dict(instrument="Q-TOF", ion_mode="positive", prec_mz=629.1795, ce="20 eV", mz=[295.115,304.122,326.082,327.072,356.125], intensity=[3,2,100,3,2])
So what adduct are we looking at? [2M+Na]+
Top-ranked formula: C13H18FNO4S
Sum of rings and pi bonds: 5
